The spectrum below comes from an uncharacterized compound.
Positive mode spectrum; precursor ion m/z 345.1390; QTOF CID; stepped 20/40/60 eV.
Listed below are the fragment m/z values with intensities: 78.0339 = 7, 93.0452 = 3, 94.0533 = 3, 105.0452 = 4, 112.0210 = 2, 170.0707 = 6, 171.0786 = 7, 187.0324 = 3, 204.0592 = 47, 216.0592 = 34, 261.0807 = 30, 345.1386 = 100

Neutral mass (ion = [M+H]+): 345.1390 - 1.0073 = 344.1317 Da.
Filtering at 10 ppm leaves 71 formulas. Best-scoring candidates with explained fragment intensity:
C15H25N2O3PS -1.8 ppm, 98%
C22H17FN2O -2.2 ppm, 100%
C17H20N4O2S +3.0 ppm, 100%
C15H22FN2O4P +4.7 ppm, 100%
The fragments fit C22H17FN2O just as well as C17H20N4O2S, but the true formula is C17H20N4O2S (+3.0 ppm, RDBE 10).
Fragments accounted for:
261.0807 C12H13N4OS+, loss of C5H8O
216.0592 C11H10N3S+, loss of C6H11NO2
204.0592 C10H10N3S+, loss of C7H11NO2
170.0707 C10H8N3+, loss of C7H13NO2S
78.0339 C5H4N+, loss of C12H17N3O2S
Substructure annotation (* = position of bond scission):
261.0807 *NCC(=O)Nc1ccnc(Sc2ccccn2)c1
204.0592 *Nc1ccnc(Sc2ccccn2)c1
78.0339 *c1ccccn1
The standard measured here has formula C17H20N4O2S and structure CCC(C)C(=O)NCC(=O)Nc1ccnc(Sc2ccccn2)c1.
